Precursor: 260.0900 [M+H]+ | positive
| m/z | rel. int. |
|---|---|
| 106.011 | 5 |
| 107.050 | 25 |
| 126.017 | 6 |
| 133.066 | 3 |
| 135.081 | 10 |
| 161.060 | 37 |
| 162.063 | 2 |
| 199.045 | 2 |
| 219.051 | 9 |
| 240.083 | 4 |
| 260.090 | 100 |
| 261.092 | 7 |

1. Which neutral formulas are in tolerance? C8H18ClNO6 (+1.8 ppm), C12H12F3NO2 (+2.7 ppm), C10H9N7O2 (+3.7 ppm), C6H15ClFN5O3 (-7.8 ppm), C9H13N3O6 (+8.8 ppm); 24 CHNOPSFCl formulas within 10 ppm
2. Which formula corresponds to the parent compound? C12H12F3NO2
3. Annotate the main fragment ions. 240.083 C12H12F2NO2+, 219.051 C9H8F3NO2+, 161.060 C10H9O2+, 126.017 C3H3F3NO+, 106.011 C3H2F2NO+
4. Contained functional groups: amide; benzene ring; trifluoromethyl
5. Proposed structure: C=CCOc1ccc(C(=O)NCC(F)(F)F)cc1
6. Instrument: Bruker timsTOF Pro 2
7. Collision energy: 20 eV
8. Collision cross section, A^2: 155.6
